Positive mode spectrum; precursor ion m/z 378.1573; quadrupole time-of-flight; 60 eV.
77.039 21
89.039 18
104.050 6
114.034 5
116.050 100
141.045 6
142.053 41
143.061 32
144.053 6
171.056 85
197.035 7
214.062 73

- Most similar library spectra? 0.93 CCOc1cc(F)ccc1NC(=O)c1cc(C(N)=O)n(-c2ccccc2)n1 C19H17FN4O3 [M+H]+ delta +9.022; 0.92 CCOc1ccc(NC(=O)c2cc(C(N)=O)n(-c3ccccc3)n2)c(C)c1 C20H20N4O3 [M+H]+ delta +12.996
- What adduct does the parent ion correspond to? [M+H]+
- Monoisotopic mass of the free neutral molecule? 377.1488
- Molecular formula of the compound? C20H19N5O3
- Identify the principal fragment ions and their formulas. 214.062 C11H8N3O2+; 197.035 C11H5N2O2+; 171.056 C10H7N2O+; 143.061 C9H7N2+; 142.053 C9H6N2+; 116.050 C8H6N+; 89.039 C7H5+; 77.039 C6H5+
- Any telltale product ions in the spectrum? 77.039 = phenyl
- Connectivity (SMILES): c1ccccc1-n1nc(C(=O)Nc2cc(C(=O)NC)ccc2C)cc1C(N)=O
